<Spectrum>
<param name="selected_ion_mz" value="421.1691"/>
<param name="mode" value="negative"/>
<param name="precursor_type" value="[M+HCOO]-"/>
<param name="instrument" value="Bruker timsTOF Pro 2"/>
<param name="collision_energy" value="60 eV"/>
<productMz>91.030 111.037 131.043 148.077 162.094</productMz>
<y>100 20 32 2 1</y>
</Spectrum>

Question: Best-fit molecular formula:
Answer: C19H22F2N4O2
Question: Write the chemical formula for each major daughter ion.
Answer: 131.043 C5H5F2N2-, 111.037 C5H4FN2-, 91.030 C5H3N2-
Question: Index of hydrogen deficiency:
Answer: 10
Question: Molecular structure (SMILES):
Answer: Cn1cc(C(=O)NC2CCN(C(=O)CCc3ccccc3)C2)c(C(F)F)n1
